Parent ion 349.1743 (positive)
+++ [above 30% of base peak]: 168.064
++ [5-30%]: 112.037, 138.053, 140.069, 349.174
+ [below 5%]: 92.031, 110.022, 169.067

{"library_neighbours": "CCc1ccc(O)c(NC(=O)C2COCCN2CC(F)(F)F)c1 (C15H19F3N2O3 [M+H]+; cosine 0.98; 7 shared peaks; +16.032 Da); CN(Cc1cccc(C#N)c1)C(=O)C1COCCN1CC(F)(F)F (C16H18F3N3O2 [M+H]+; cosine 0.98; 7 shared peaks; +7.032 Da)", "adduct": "[M+H]+", "formula": "C16H23F3N2O3", "fragments": "168.064 C6H9F3NO+; 140.069 C5H9F3N+; 138.053 C5H7F3N+; 112.037 C3H5F3N+", "smiles": "O=C(NC1C2CCOC2C12CCC2)C1COCCN1CC(F)(F)F", "instrument": "Bruker timsTOF Pro 2", "collision_energy": "20/40/60 eV combined", "ccs": "178.8"}
